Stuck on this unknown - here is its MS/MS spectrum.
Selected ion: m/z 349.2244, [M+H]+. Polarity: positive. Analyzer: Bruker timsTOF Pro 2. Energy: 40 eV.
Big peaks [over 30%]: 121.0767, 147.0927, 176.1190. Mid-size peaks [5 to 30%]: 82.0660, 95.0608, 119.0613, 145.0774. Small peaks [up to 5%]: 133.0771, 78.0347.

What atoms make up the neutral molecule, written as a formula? C18H28N4O3. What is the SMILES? COC1CC(CO)N(C(=O)CCN2CCN(c3ccccn3)CC2)C1.
